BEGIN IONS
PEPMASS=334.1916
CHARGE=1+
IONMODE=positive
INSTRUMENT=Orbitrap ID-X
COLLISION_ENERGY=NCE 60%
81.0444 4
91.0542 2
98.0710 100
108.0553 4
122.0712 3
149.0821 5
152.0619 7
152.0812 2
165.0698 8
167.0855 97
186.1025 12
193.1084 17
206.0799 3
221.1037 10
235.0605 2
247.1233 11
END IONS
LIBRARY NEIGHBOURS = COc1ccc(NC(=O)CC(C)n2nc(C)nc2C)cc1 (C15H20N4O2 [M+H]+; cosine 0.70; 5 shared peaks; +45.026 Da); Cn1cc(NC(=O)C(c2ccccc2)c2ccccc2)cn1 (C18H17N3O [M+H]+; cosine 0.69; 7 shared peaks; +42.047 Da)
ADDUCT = [M+H]+
FORMULA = C21H23N3O
FRAGMENTS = 186.1025 C11H12N3+, 167.0855 C13H11+, 165.0698 C13H9+, 108.0553 C5H6N3+, 98.0710 C4H8N3+, 81.0444 C4H5N2+
DIAGNOSTIC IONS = 91.0542 = benzyl/tropylium
GROUPS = amide, benzene ring, pyrazole
SMILES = c1(NC(=O)C(c2ccccc2)c2ccccc2)cc(C)nn1C(C)C
